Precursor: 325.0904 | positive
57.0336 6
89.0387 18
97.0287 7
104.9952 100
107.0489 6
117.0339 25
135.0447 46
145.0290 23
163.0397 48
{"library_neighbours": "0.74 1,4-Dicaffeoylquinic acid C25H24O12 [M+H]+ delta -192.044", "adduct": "[M+NH4]+", "candidate_formulas": "C11H12ClF6N (+1.1 ppm), C9H14N3O7P (-1.2 ppm), C12H13N5OS2 (+1.4 ppm), C9H9ClF3N7 (+1.9 ppm); 34 CHNOPSFCl formulas within 5 ppm", "formula": "C9H14N3O7P", "class": "Pyrimidine nucleotides", "smiles": "Nc1ccn(C2CC(O)C(COP(=O)(O)O)O2)c(=O)n1", "name": "[(2R,3S,5R)-3-hydroxy-5-(2-hydroxy-4-iminopyrimidin-1-yl)oxolan-2-yl]methyl dihydrogen phosphate", "reported_from": "Escherichia coli", "instrument": "Orbitrap ID-X", "collision_energy": "NCE 60"}
